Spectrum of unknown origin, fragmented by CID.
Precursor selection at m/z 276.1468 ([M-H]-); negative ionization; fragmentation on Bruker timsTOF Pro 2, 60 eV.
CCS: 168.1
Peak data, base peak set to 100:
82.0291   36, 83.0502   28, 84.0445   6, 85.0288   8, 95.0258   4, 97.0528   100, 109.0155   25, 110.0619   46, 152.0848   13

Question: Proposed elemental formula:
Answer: C13H19N5O2
Question: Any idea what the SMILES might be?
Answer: Cn1ncnc1NC(=O)C1CCCN(C(=O)C2CC2)C1
